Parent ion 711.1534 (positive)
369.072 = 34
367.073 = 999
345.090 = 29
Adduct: [2M+Na]+
Neutral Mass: 344.0831
Formula: C17H16N2O4S
Instrument: Bruker timsTOF Pro 2
Collision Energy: 40 eV
Ccs: 247.2
